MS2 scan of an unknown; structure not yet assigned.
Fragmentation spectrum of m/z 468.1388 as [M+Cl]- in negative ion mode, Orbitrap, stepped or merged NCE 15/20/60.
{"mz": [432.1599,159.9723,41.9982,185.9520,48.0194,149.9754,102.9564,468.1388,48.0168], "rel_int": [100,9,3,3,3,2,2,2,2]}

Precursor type [M+Cl]-; M(neutral) = 468.1388 - 34.9694 = 433.1694 Da.
Of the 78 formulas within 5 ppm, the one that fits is C23H29Cl2N3O (+1.5 ppm, RDBE 10).
Formulas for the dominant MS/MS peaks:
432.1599 C23H28Cl2N3O-, loss of hydrogen chloride (ClH)
185.9520 C7H2Cl2NO-, loss of C16H27ClN2
159.9723 C6H4Cl2N-, loss of C17H25ClN2O
41.9982 CNO-, loss of C22H29Cl3N2; cyanate
Putative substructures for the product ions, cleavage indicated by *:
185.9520 *C(=O)Nc1ccc(Cl)c(Cl)c1
159.9723 *Nc1ccc(Cl)c(Cl)c1
These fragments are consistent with NAcM-OPT, C23H29Cl2N3O (c1cc(NC(=O)N(Cc2ccccc2)C2CCN(CCCC)CC2)cc(Cl)c1Cl).
